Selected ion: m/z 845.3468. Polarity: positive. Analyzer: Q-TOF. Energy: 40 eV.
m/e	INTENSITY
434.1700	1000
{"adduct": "[2M+Na]+", "neutral_mass": "411.1794", "formula": "C22H25N3O5"}
